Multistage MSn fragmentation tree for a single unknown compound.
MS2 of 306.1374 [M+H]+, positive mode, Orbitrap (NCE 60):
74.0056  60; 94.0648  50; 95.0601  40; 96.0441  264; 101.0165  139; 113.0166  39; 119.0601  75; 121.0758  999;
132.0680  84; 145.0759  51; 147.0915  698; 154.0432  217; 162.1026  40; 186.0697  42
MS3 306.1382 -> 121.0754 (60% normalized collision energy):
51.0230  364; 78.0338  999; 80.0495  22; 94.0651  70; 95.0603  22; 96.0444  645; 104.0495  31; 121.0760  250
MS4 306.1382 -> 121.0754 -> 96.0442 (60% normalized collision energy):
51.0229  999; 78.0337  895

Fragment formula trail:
C14H20N5OS+ -(C7H11N3OS)-> C7H9N2+
FORMULA	C14H19N5OS
SMILES	c1cccc(N2CCN(c3nc(CCOC)ns3)CC2)n1
